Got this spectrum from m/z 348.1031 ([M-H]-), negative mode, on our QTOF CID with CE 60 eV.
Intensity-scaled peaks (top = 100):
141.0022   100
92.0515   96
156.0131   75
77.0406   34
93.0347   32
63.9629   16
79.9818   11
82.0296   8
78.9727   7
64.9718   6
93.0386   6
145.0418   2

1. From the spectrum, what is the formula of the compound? C16H19N3O4S
2. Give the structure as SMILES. Cc1cc(C(=O)N2CCCC(NS(=O)(=O)c3ccccc3)C2)on1
